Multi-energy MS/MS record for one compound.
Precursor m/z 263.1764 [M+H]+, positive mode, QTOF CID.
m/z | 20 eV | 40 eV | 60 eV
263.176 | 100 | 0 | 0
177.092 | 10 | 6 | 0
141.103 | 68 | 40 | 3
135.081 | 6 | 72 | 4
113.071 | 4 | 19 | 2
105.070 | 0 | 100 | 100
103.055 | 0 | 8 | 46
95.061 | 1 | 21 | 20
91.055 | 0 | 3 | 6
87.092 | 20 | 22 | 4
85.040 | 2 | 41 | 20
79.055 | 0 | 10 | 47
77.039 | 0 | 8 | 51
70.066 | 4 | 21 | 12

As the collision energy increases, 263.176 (C15H23N2O2+) gives way to 105.070 (C8H9+) as the dominant ion.
Fragments	177.092 C11H13O2+, 141.103 C7H13N2O+, 135.081 C9H11O+, 113.071 C5H9N2O+, 105.070 C8H9+, 103.055 C8H7+, 95.061 C5H7N2+, 87.092 C4H11N2+
Formula	C15H22N2O2
Smiles	N1(C(=O)CCOc2ccc(C)cc2C)CCC(N)C1
